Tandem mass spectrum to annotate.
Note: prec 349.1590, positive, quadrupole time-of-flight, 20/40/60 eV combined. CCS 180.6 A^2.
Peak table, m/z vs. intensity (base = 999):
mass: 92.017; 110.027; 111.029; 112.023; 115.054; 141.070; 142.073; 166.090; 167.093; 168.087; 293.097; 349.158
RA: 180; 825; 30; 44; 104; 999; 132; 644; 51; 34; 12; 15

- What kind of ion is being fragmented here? [M+H]+
- Assigned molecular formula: C18H24N2O3S
- Best-matching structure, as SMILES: CC(C)(C)S(=O)(=O)CCNC(=O)NCc1ccc2ccccc2c1
